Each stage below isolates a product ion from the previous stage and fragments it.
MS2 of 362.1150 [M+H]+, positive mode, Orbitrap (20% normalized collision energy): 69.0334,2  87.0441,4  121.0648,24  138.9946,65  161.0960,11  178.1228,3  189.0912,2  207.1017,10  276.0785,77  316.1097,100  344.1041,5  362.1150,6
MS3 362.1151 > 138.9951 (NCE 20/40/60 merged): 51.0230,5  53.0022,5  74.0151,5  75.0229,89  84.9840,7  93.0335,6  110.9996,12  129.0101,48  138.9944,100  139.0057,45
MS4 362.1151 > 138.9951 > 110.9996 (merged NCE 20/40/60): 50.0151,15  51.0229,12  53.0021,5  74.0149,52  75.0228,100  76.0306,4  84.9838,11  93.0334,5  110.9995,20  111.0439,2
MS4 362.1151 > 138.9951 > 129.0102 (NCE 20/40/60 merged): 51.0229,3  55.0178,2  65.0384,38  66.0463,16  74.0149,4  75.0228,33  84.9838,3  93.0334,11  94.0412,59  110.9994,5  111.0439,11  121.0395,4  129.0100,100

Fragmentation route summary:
C19H21ClNO4+ -(C12H17NO3)-> C7H4ClO+ -(CO)-> C6H4Cl+
Q: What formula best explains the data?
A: C19H20ClNO4
Q: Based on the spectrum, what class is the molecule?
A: Benzenoids > Benzene and substituted derivatives > Phenoxyacetic acid derivatives
Q: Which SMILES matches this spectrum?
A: CC(C)(Oc1ccc(CCNC(=O)c2ccc(Cl)cc2)cc1)C(=O)O
Q: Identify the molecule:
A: bezafibrate
